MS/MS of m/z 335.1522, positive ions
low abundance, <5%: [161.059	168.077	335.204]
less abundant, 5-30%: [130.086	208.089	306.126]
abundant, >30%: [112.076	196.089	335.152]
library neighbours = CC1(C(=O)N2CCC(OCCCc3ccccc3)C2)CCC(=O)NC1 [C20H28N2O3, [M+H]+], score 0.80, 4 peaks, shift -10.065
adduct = [M+H]+
formula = C18H23ClN2O2
fragments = 306.126 C17H21ClNO2+, 196.089 C11H15ClN+, 112.076 C6H10NO+
smiles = CC1(C(=O)N2CCC(c3cccc(Cl)c3)CC2)CCC(=O)NC1
instrument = Orbitrap ID-X
collision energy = NCE 20
